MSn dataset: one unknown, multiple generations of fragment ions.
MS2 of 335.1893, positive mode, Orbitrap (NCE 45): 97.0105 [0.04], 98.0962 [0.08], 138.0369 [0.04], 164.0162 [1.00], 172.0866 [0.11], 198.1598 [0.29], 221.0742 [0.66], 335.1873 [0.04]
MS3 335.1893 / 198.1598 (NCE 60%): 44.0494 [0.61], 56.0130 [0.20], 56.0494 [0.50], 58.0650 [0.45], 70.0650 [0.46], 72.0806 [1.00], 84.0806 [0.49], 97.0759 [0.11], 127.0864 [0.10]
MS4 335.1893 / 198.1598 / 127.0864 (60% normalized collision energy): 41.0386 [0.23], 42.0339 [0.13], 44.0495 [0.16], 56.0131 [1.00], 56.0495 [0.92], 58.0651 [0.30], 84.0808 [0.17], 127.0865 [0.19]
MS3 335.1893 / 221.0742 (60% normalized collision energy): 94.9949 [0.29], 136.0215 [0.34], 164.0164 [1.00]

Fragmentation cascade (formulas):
C17H27N4OS+, minus C7H7NS gives C10H20N3O+, minus C4H9N gives C6H11N2O+
C17H27N4OS+, minus C6H14N2 gives C11H13N2OS+
{"adduct": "[M+H]+", "formula": "C17H26N4OS", "smiles": "CCN1CCN(CCCNC(=O)c2cc3sccc3n2C)CC1"}
